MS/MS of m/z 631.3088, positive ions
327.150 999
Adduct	[2M+Na]+
Neutral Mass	304.1598
Formula	C14H22F2N2O3
Instrument	Bruker timsTOF Pro 2
Collision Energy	40 eV
Ccs	233.3
